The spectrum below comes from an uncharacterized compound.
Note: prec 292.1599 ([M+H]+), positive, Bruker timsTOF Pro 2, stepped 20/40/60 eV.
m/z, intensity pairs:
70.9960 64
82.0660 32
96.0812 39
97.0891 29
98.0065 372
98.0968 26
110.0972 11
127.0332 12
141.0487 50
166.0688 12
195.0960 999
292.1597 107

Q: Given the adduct [M+H]+, what is the neutral mass? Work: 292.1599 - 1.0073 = 291.1526 Da.
15 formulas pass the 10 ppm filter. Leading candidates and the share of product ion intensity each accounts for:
C11H22FN5OS -1.0 ppm, 100%
C14H21N5S +2.9 ppm, 100%
C13H23ClFN3O +4.3 ppm, 95%
C11H19F2N5O2 +6.7 ppm, 100%
Tie-break: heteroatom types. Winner C14H21N5S (+2.9 ppm, RDBE 7); runner-up C11H19F2N5O2 needs more element kinds.
Fragment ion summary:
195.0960 C10H15N2S+, loss of C4H7N3
141.0487 C6H9N2S+, loss of C8H13N3
98.0065 C4H4NS+, loss of C10H18N4
96.0812 C6H10N+, loss of C8H12N4S
82.0660 C5H8N+, loss of C9H14N4S
Correct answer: Cc1nc(C)n(CC2CCCCN2Cc2cscn2)n1 with formula C14H21N5S
This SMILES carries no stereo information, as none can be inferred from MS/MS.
